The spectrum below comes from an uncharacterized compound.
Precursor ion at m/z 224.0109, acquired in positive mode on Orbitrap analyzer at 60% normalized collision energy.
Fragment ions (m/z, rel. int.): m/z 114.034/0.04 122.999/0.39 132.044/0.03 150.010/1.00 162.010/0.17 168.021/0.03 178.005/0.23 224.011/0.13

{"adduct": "[M+H]+", "formula": "C10H6ClNO3", "smiles": "O=C(O)c1c[nH]c2ccc(Cl)cc2c1=O"}
